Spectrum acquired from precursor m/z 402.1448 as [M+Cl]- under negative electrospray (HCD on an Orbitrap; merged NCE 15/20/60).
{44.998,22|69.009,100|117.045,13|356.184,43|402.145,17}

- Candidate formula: C18H21N7O2
- Assign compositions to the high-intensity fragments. 69.009 C2HN2O-
- What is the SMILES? O=C(NCC1CCCN(Cc2ncon2)C1)c1cccc(-n2cncn2)c1
